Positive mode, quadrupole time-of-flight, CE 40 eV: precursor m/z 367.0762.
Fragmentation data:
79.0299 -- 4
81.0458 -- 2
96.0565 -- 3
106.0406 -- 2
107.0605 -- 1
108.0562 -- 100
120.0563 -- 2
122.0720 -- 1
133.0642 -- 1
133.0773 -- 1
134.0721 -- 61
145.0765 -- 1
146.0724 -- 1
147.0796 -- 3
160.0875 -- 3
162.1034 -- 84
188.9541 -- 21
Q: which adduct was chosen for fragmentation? [M+NH4]+. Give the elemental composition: C15H16BrN3O2. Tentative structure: Cc1c(Br)cccc1C(=O)NC1(c2ncc[nH]2)CCOC1.
